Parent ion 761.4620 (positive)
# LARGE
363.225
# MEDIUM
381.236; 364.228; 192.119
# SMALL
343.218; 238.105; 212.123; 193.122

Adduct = [2M+H]+
Neutral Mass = 380.2275
Formula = C21H30F2N2O2
Smiles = CCC1(O)CCC(NC(=O)N2CCC(C(F)c3ccccc3F)CC2)CC1
Instrument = Bruker timsTOF Pro 2
Collision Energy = 40 eV
Ccs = 289.0
